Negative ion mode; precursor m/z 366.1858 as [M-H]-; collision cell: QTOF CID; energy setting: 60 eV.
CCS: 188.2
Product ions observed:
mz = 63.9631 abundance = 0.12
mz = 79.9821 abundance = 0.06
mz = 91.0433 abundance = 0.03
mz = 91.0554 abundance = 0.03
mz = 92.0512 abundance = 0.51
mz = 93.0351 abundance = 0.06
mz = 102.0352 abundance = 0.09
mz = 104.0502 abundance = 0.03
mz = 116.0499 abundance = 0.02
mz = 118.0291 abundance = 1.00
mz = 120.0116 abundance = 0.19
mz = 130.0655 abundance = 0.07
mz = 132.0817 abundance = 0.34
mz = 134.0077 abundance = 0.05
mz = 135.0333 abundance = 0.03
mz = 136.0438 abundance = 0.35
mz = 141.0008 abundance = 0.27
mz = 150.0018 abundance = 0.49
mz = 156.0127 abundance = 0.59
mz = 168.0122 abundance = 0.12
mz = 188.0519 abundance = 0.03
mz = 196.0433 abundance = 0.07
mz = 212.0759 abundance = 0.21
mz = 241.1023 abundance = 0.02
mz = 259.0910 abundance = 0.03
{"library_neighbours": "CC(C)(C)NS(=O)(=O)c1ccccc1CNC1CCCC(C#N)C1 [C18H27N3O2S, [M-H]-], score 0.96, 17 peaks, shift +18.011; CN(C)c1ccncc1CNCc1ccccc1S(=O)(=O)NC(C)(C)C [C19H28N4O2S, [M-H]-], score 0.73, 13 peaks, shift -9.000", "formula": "C18H29N3O3S", "fragments": "156.0127 C6H6NO2S-, 150.0018 C7H4NOS-, 136.0438 C4H10NO2S-, 132.0817 C9H10N-, 92.0512 C6H6N-", "smiles": "CC(=O)N1CCC(NCc2ccccc2S(=O)(=O)NC(C)(C)C)CC1"}
